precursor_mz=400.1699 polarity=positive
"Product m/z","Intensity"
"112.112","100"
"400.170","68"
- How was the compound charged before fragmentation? [M+H]+
- Write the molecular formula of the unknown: C18H26FN3O4S
- Ion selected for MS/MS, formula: C18H27FN3O4S+
- Compute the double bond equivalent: 7
- Suggested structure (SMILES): CN1CCCCC1CN1CCN(S(=O)(=O)c2cc(F)cc(C(=O)O)c2)CC1
- Can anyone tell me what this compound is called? 3-fluoro-5-({4-[(1-methylpiperidin-2-yl)methyl]piperazin-1-yl}sulfonyl)benzoic acid
- Instrument: Orbitrap ID-X
- CE: 20% (normalized)
